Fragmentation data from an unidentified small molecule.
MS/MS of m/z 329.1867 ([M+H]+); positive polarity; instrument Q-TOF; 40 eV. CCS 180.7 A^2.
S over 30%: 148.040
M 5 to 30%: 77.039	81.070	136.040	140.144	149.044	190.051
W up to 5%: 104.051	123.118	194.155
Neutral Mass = 328.1787
Fragments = 190.051 C10H8NO3+, 148.040 C8H6NO2+, 81.070 C6H9+
Diagnostic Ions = 77.039 = phenyl
Formula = C19H24N2O3
Rdbe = 9
Smiles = O=C(CCn1c(=O)oc2ccccc21)N1CCCC1C1CCCC1
